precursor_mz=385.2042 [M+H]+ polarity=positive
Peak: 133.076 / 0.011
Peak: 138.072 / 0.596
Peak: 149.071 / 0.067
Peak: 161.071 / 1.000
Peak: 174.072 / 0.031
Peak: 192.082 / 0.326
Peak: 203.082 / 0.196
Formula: C21H25FN4O2
Precursor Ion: C21H26FN4O2+
Rdbe: 11
Smiles: CN(C)C(CNC(=O)CCn1c(=O)n(C)c2ccccc21)c1cccc(F)c1
Instrument: Bruker timsTOF Pro 2
Collision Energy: 40 eV
Ccs: 187.1
